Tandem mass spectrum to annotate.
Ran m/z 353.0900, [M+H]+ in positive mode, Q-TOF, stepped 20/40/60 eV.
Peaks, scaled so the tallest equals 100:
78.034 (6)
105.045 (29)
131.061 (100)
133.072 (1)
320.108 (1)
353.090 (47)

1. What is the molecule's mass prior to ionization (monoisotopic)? 352.0816
2. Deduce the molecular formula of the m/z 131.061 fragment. C8H7N2+
3. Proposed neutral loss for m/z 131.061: C10H10N2S2
4. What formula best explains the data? C18H16N4S2
5. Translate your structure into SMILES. c1ccn2cc(CSc3ncnc4sc5c(c34)CCCC5)nc2c1
